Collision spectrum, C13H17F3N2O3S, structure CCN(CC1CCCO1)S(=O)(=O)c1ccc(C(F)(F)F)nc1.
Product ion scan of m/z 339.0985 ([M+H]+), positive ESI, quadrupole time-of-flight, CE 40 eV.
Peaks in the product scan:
tall at m/z 146.0219 [C6H3F3N+].
medium at m/z 84.0812 [C5H10N+] 85.0650 [C5H9O+] 128.0309 [C6H4F2N+] 128.1078 [C7H14NO+] 136.0372 148.0380 [C6H5F3N+] 164.0324 209.9836 [C6H3F3NO2S+] 211.9994 [C6H5F3NO2S+] 227.0105 [C6H6F3N2O2S+] 267.0418 [C9H10F3N2O2S+].
short at m/z 82.0652 [C5H8N+] 96.0809 [C6H10N+] 101.0209 126.0159 126.0913 [C7H12NO+] 163.0249 239.0107 [C7H6F3N2O2S+] 255.0414 [C8H10F3N2O2S+].
CCS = 168.5
